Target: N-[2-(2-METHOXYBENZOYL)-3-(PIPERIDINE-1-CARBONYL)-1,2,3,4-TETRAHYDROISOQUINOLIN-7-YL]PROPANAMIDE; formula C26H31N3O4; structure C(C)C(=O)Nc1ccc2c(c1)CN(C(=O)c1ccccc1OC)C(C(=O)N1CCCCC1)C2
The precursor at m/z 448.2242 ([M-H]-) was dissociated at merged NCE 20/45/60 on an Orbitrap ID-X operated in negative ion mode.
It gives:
41.9980:14[CNO-] 93.0340:17[C6H5O-] 121.0289:11[C7H5O2-] 136.0396:22[C7H6NO2-] 150.0552:9[C8H8NO2-] 174.0915:33[C11H12NO-] 201.1024:9[C12H13N2O-] 358.0138:9 448.2238:100[C26H30N3O4-]
